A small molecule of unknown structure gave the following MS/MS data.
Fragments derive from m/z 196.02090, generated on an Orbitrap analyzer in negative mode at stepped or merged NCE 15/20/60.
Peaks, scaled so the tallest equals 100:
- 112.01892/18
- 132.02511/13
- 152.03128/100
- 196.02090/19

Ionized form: [M-H]-. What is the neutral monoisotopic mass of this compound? 197.0288. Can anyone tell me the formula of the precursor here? C9H4F2NO2-. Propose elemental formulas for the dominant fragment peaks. 152.03128 C8H4F2N-; 132.02511 C8H3FN-; 112.01892 C8H2N-. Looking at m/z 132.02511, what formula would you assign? C8H3FN-. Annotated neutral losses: CO2 (carbon dioxide) to 152.03128. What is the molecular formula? C9H5F2NO2. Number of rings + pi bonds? 7. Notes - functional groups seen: carboxylic acid; benzene ring; indole; aryl fluoride. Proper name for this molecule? 4,5-DIFLUORO-1H-INDOLE-2-CARBOXYLIC ACID. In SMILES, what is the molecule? O=C(O)c1cc2c(F)c(F)ccc2[nH]1.
